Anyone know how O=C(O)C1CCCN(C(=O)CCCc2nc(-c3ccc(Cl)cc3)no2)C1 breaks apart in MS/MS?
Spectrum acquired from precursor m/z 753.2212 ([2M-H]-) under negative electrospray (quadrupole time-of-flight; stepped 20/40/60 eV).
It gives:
> 128.072 18
> 376.106 100
